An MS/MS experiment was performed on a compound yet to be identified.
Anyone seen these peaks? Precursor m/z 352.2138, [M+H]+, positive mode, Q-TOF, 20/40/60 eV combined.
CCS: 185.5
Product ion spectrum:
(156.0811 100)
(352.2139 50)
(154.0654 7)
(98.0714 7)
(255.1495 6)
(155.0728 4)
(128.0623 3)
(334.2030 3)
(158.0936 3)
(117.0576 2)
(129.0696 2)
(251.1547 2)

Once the [M+H]+ adduct is accounted for, M = 352.2138 - 1.0073 = 351.2065 Da.
24 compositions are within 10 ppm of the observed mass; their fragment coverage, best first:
C20H25N5O +1.7 ppm, 96%
C17H26FN5O2 -1.5 ppm, 87%
C18H30N3O2P -3.0 ppm, 83%
C17H29N5OS -7.9 ppm, 83%
Formula C20H25N5O matches the most product ion signal (+1.7 ppm, 11 rings plus double bonds).
Major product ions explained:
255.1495 C16H19N2O+, loss of C4H7N3
156.0811 C11H10N+, loss of C9H16N4O
155.0728 C11H9N+, loss of C9H17N4O
154.0654 C11H8N+, loss of C9H18N4O
98.0714 C4H8N3+, loss of C16H18N2O
Observed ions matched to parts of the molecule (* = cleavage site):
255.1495 *C1(O)CCCN(Cc2cc(C)c3ncccc3c2)C1
156.0811 *Cc1cc(C)c2ncccc2c1
155.0728 *Cc1cc(C)c2ncccc2c1
154.0654 *Cc1cc(C)c2ncccc2c1
Solution: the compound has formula C20H25N5O and SMILES Cc1cc(CN2CCCC(O)(Cc3nncn3C)C2)cc2cccnc12.
